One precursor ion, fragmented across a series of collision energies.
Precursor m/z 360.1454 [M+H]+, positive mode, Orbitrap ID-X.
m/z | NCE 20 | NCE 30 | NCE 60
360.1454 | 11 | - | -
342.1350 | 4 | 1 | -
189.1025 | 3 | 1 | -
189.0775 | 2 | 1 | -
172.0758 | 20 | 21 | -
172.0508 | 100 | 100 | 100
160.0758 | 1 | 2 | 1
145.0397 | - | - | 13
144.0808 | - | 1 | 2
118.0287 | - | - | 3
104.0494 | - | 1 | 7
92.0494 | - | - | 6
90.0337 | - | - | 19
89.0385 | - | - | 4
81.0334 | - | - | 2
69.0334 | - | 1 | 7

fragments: 172.0758 C11H10NO+, 172.0508 C9H6N3O+, 90.0337 C6H4N+
formula: C20H17N5O2
smiles: O=C(NCCc1coc(-c2ccccc2)n1)c1ccccc1-n1cncn1
